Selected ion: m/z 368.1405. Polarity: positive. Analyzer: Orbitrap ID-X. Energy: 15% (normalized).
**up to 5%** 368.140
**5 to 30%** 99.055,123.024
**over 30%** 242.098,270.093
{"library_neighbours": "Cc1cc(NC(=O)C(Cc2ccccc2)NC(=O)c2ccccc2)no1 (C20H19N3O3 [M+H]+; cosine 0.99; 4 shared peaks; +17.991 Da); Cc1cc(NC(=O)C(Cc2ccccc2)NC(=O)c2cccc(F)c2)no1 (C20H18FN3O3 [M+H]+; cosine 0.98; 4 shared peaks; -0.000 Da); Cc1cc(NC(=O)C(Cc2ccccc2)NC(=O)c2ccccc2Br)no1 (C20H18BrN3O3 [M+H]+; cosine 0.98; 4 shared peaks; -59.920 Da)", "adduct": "[M+H]+", "candidate_formulas": "C20H18FN3O3 (0.0 ppm), C9H23F2N5O6S (-1.3 ppm), C17H19F2N3O4 (-3.1 ppm), C20H21ClF3N (+4.8 ppm); 46 CHNOPSFCl formulas within 5 ppm", "formula": "C20H18FN3O3", "smiles": "Cc1cc(NC(=O)C(Cc2ccccc2)NC(=O)c2ccc(F)cc2)no1"}
